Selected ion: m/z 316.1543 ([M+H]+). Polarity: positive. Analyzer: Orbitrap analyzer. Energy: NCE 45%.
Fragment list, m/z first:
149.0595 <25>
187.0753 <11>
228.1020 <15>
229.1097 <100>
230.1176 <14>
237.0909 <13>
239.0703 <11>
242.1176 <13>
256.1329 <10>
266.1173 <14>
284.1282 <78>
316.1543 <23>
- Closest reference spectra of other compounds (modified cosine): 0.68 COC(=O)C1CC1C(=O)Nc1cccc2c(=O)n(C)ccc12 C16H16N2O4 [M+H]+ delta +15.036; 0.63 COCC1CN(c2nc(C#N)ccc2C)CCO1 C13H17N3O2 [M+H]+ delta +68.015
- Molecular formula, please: C18H21NO4
- Molecular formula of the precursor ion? C18H22NO4+
- Formula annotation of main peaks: 284.1282 C17H18NO3+, 266.1173 C17H16NO2+, 242.1176 C15H16NO2+, 237.0909 C16H13O2+, 230.1176 C14H16NO2+, 229.1097 C14H15NO2+, 228.1020 C14H14NO2+, 149.0595 C9H9O2+
- Equivalents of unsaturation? 9
- Assigned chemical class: Cephalotaxus alkaloids
- NP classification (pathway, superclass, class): Alkaloids; Tyrosine alkaloids; Cephalotaxus alkaloids
- Resolved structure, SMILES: COC1=CC23CCCN2CCc2cc4c(cc2C3C1O)OCO4
- Identify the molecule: Cephalotaxine
- Taxa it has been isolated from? Cephalotaxus harringtonia, Cephalotaxus fortunei, Cephalotaxus mannii and 1 more
